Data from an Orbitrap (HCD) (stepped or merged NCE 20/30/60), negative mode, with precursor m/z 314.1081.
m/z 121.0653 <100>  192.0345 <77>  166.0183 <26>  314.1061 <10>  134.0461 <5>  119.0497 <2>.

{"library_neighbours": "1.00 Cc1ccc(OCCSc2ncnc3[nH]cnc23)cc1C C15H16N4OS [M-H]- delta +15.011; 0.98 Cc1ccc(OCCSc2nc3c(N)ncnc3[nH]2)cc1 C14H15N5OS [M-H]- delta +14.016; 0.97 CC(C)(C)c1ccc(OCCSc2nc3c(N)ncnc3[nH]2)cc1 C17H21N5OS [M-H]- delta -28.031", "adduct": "[M-H]-", "neutral_mass": "315.1154", "formula": "C15H17N5OS", "precursor_ion": "C15H16N5OS-", "groups": "thioether; benzene ring; imidazole; pyrimidine", "smiles": "Cc1ccc(OCCSc2nc3ncnc(N)c3[nH]2)cc1C"}
